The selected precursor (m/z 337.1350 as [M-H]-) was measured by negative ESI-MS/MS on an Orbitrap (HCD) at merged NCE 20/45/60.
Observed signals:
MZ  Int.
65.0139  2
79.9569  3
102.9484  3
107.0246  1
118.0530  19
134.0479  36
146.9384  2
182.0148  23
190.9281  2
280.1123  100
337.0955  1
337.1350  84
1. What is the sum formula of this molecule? C15H22N4O3S
2. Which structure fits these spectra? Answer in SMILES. Cc1nnc(-c2c(C)[nH]c(C)c2S(=O)(=O)N2CCCC(C)C2)o1
3. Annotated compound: 1-{[2,5-dimethyl-4-(5-methyl-1,3,4-oxadiazol-2-yl)-1H-pyrrol-3-yl]sulfonyl}-3-methylpiperidine
